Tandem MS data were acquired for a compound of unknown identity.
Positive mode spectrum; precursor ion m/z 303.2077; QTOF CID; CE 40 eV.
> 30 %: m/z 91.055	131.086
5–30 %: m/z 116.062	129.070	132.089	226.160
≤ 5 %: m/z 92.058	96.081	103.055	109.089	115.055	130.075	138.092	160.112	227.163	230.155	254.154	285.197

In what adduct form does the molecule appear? [M+H]+
Exact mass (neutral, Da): 302.1994
Which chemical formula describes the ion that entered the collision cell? C18H27N2O2+
Fragment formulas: 226.160 C16H20N+, 131.086 C10H11+, 91.055 C7H7+
What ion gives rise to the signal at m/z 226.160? C16H20N+
Precursor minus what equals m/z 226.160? C2H7NO2
Diagnostic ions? 91.055 = benzyl/tropylium
Proposed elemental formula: C18H26N2O2
DBE: 7
Does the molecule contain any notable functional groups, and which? amide; alcohol; tertiary amine; benzene ring; piperidine
Resolved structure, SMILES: CNC(=O)CC1(O)CCCN(CCC=Cc2ccccc2)C1
